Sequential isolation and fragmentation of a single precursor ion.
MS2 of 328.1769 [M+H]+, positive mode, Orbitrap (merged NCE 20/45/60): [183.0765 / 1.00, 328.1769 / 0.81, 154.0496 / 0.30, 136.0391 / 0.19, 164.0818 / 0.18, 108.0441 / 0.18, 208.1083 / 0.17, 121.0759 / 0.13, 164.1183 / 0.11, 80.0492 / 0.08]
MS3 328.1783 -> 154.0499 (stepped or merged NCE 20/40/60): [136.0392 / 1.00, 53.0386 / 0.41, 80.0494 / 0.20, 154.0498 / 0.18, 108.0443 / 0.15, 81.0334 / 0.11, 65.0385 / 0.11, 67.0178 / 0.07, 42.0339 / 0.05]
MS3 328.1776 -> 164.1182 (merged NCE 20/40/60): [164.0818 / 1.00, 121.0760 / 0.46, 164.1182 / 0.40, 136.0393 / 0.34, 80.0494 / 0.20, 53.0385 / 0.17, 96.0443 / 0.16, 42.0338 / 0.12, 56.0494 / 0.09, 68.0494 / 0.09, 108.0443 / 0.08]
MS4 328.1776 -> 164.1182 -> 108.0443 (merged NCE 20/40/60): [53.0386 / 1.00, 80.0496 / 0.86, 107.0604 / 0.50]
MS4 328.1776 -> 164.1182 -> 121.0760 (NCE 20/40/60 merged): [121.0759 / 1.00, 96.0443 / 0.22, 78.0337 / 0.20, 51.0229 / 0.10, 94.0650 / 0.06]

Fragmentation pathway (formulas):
C17H22N5O2+ -(C8H8N2O2)-> C9H14N3+ -(C2H5N)-> C7H9N2+
- Molecular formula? C17H21N5O2
- Structural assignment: Cc1nn(C)c(=O)c(C(=O)N2CCN(c3ccccn3)CC2)c1C
